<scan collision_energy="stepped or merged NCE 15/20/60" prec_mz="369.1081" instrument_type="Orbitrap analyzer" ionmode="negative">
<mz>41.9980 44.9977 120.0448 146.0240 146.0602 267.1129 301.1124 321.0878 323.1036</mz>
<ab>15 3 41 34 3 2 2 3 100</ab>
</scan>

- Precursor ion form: [M+HCOO]-
- Candidate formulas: C11H13FN8O3 (+1.3 ppm), C18H16N2O4 (-3.4 ppm), C9H18FN6O4P (-3.8 ppm), C10H18ClFN6O3 (-4.3 ppm), C18H22ClFS (-4.9 ppm); 31 CHNOPSFCl formulas within 5 ppm
- Which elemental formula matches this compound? C18H16N2O4
- What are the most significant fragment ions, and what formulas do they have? 323.1036 C18H15N2O4-; 146.0240 C8H4NO2-; 120.0448 C7H6NO-
- Which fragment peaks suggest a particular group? 41.9980 = cyanate
- Assigned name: 2,2'-ethane-1,2-diylbis(3-hydroxy-2,3-dihydro-1H-isoindol-1-one)
- Structure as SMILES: O=C1c2ccccc2C(O)N1CCN1C(=O)c2ccccc2C1O
